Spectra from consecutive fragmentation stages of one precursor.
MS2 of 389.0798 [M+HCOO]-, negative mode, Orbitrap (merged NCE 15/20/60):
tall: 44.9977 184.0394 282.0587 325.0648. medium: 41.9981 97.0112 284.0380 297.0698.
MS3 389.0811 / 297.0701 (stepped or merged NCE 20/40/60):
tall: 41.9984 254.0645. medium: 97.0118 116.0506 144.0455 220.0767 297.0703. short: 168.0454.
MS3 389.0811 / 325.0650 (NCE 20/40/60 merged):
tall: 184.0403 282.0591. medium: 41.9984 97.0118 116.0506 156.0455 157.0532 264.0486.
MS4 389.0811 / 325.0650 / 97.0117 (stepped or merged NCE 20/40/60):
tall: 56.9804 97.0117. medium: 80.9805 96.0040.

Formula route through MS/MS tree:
C18H17N2O6S-, minus C2H4O4 gives C16H13N2O2S-
C18H17N2O6S-, minus CH4O3 gives C17H13N2O3S-, minus C12H8N2O3 gives C5H5S-
FORMULA	C17H16N2O4S
SMILES	Cc1ccc(C(=O)CC2(O)C(=O)N(CC(N)=O)c3ccccc32)s1
NAME	2-{3-hydroxy-3-[2-(5-methylthiophen-2-yl)-2-oxoethyl]-2-oxo-2,3-dihydro-1H-indol-1-yl}acetamide
